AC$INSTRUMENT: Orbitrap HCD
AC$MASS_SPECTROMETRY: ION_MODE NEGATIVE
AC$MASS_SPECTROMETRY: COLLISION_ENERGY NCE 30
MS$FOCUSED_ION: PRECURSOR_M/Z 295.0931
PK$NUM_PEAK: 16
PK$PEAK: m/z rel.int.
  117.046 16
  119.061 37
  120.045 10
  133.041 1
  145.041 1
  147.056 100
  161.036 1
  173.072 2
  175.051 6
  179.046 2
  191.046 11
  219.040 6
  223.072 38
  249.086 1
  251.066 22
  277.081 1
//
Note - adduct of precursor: [M-H]-. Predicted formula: C13H16N2O6. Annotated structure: COC(=O)C(NC(=O)c1cccc(NC=O)c1O)C(C)O. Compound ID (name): N--Formylantimycic acid methyl ester.
